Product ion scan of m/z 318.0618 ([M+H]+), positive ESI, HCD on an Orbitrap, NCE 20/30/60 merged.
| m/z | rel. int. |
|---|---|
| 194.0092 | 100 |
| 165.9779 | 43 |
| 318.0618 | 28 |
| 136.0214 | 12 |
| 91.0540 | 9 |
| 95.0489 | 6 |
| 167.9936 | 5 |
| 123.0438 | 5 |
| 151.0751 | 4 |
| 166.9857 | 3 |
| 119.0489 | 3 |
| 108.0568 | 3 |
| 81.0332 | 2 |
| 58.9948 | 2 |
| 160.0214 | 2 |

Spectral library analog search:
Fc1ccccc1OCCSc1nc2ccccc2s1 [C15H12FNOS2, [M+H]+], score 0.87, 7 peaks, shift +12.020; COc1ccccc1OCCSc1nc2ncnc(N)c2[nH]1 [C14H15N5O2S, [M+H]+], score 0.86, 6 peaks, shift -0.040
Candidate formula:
C16H15NO2S2
Q: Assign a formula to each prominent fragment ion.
194.0092 C9H8NS2+; 165.9779 C7H4NS2+; 136.0214 C7H6NS+
What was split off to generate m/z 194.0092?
C7H8O2
Give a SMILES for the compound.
COc1ccc(OCCSc2nc3ccccc3s2)cc1
